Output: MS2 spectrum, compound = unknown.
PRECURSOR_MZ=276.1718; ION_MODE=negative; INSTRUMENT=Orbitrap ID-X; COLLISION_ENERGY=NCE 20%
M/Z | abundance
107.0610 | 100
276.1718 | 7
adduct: [M-H]-
precursor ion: C15H22N3O2-
formula: C15H23N3O2
rdbe: 6
groups: urea, pyridine
smiles: Cc1cc(NC(=O)NC2CC(C)(C)OC2(C)C)ccn1
